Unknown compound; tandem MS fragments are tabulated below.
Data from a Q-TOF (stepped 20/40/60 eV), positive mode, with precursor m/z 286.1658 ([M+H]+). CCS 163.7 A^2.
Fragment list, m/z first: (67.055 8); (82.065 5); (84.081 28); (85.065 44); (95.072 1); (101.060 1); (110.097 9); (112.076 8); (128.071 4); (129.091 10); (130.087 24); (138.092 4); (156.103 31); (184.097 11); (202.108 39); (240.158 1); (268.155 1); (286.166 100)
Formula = C14H23NO5
Smiles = CC(OCC1CCCO1)C(=O)N1CCC(C)(C(=O)O)C1
